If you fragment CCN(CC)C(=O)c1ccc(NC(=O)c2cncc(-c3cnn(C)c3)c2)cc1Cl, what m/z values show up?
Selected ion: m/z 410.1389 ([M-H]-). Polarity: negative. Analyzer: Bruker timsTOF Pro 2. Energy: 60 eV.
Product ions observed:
tall (30-100%): 158.073 [C9H8N3-]
medium (5-30%): 142.039,142.041 [C8H4N3-],143.049,151.991 [C7H3ClNO-],159.072,251.058
short (0-5%): 118.031 [C7H4NO-],223.028 [C10H8ClN2O2-],223.032,310.063,324.079
